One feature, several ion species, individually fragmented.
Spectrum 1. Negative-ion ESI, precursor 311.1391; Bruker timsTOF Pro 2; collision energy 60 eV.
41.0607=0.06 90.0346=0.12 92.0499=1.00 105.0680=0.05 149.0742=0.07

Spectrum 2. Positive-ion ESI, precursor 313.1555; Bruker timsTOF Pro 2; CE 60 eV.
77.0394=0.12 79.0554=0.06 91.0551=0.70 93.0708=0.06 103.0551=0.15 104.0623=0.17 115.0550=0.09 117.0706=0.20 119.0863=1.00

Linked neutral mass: 312.1464 from 311.1391 as [M-H]-; 312.1482 from 313.1555 as [M+H]+
State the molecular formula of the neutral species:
C18H20N2O3
Which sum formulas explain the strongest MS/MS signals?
from the [M+H]+ precursor, 119.0863 C9H11+, 117.0706 C9H9+, 104.0623 C8H8+, 103.0551 C8H7+, 91.0551 C7H7+
SMILES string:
Cc1ccc(C)c(CN(C)C(=O)c2ccc(C(=O)O)c(C)n2)c1
Chemical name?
6-{[(2,5-dimethylphenyl)methyl](methyl)carbamoyl}-2-methylpyridine-3-carboxylic acid
